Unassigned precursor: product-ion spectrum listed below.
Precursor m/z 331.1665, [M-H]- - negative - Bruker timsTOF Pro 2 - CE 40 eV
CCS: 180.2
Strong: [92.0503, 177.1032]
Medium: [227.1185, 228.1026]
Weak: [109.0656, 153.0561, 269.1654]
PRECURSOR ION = C18H23N2O4-
FRAGMENTS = 228.1026 C14H14NO2-; 227.1185 C14H15N2O-; 177.1032 C10H13N2O-; 109.0656 C7H9O-; 92.0503 C6H6N-
FORMULA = C18H24N2O4
GROUPS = carboxylic acid; amide; benzene ring
SMILES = N(CCC)C(=O)c1ccccc1NC(=O)CC1(C(=O)O)CCCC1
